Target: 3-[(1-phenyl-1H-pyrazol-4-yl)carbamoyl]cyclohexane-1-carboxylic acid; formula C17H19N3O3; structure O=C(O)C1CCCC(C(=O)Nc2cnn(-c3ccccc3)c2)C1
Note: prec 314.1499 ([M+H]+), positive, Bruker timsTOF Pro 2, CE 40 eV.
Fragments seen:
strong (>30%): 81.070 [C6H9+]
medium (5-30%): 268.144 [C16H18N3O+] 186.066 [C10H8N3O+] 160.088 [C9H10N3+] 158.072 [C9H8N3+] 143.061 [C9H7N2+] 133.077 116.050 109.065 [C7H9O+] 106.066 [C7H8N+] 104.050 [C7H6N+] 79.055 [C6H7+]
weak (<5%): 170.071 [C10H8N3+] 127.076 [C7H11O2+] 77.039 [C6H5+]
Ion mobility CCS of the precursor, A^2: 179.4
